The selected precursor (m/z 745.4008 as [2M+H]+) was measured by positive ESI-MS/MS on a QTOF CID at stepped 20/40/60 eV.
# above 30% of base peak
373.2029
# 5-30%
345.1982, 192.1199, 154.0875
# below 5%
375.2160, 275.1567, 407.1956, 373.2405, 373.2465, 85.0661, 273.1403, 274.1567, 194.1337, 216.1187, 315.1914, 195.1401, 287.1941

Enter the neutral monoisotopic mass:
372.1962
Exercise: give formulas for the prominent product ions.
373.2029 C20H26FN4O2+
Chemical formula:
C20H25FN4O2
Elucidated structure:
CC1(Cn2cc(C(=O)N3CCC(Cc4ccc(F)cc4)CC3)nn2)COC1
